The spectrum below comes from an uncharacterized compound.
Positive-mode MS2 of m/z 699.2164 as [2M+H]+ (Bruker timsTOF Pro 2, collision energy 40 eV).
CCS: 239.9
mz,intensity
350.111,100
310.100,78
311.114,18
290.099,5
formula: C17H14F3N3O2
name: 4-(pyridine-3-carbonyl)-3-[2-(trifluoromethyl)phenyl]piperazin-2-one
smiles: O=C1NCCN(C(=O)c2cccnc2)C1c1ccccc1C(F)(F)F
